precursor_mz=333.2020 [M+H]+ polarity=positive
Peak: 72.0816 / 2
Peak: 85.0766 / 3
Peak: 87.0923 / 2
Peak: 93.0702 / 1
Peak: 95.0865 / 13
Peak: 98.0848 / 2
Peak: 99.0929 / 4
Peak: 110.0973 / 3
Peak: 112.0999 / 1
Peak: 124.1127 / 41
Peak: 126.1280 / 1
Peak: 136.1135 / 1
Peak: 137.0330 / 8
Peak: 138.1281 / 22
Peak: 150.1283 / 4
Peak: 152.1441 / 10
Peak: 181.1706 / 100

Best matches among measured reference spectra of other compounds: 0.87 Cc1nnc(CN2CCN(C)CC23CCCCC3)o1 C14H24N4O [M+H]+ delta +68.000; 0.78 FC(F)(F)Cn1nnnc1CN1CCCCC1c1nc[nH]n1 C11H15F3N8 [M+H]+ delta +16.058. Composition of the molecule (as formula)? C14H23F3N6. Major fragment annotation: 181.1706 C11H21N2+; 138.1281 C9H16N+; 124.1127 C8H14N+. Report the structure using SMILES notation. CN1CCN(Cc2nnnn2CC(F)(F)F)C2(CCCCC2)C1. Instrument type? Bruker timsTOF Pro 2. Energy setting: 40 eV. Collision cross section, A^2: 171.5.
